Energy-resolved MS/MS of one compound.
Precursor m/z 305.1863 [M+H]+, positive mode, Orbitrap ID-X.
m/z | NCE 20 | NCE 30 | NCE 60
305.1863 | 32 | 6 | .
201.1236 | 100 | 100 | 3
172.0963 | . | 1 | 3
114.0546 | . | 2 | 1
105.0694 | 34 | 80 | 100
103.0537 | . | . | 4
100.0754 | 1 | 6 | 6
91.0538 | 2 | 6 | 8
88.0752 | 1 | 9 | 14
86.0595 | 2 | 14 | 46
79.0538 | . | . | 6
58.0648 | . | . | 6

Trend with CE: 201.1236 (C9H17N2O3+) dominant early, 105.0694 (C8H9+) dominant late.
{"formula": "C17H24N2O3", "smiles": "c1ccc(C(C)N2CCOC(C(=O)N3CCOCC3)C2)cc1", "name": "2-(morpholine-4-carbonyl)-4-(1-phenylethyl)morpholine"}
